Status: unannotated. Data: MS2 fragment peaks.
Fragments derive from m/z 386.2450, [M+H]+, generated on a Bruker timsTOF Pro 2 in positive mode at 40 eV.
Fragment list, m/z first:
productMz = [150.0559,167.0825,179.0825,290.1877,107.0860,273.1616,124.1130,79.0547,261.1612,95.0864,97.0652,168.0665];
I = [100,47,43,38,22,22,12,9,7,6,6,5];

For [M+H]+ the neutral molecule weighs 386.2450 - 1.0073 = 385.2377.
Mass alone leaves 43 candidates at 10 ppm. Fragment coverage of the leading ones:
C22H31N3O3 +3.1 ppm, 100%
C17H32ClN7O +5.3 ppm, 98%
C15H28FN9O2 +7.1 ppm, 98%
Top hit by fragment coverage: C22H31N3O3 [+3.1 ppm, RDBE 9]
Product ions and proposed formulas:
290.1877 C16H24N3O2+, loss of C6H8O
273.1616 C16H21N2O2+, loss of C6H11NO
261.1612 C15H21N2O2+, loss of C7H11NO
179.0825 C9H11N2O2+, loss of C13H21NO
167.0825 C8H11N2O2+, loss of C14H21NO
150.0559 C8H8NO2+, loss of C14H24N2O
124.1130 C8H14N+, loss of C14H18N2O3
107.0860 C8H11+, loss of C14H21N3O3
79.0547 C6H7+, loss of C16H25N3O3
Cleavage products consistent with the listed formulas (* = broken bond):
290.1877 *NCC12CCCC1N(C(=O)c1coc(CC3CC3)n1)CC2
273.1616 *CC12CCCC1N(C(=O)c1coc(CC3CC3)n1)CC2
179.0825 *CN(*)C(=O)c1coc(CC2CC2)n1
167.0825 *N(*)C(=O)c1coc(CC2CC2)n1
Hence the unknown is CC1CC(C(=O)NCC23CCCC2N(C(=O)c2coc(CC4CC4)n2)CC3)C1, corresponding to C22H31N3O3.
